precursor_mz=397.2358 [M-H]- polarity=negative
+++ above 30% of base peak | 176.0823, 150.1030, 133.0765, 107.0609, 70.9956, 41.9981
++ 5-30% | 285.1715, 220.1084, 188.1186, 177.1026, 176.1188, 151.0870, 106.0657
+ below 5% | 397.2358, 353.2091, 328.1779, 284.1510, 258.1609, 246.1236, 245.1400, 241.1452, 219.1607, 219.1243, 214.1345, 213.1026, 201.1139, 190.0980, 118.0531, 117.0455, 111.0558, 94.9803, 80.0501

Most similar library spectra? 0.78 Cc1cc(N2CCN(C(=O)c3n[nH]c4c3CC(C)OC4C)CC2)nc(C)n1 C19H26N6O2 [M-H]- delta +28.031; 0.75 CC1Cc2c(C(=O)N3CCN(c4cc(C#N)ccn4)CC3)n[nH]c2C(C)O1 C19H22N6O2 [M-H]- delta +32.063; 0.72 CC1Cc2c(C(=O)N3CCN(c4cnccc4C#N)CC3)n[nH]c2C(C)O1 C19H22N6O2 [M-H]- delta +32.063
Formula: C21H30N6O2
Determine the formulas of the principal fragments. 220.1084 C11H14N3O2-; 176.0823 C9H10N3O-; 151.0870 C8H11N2O-; 150.1030 C8H12N3-; 133.0765 C8H9N2-; 107.0609 C6H7N2-; 106.0657 C7H8N-; 41.9981 CNO-
Q: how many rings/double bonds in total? 10
What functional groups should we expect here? amide, piperazine, pyrazole, pyrimidine
SMILES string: Cc1cc(N2CCN(C(=O)c3n[nH]c4c3CC(C)OC4C)CC2)nc(C(C)C)n1
MS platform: Orbitrap ID-X
Collision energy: 45% (normalized)
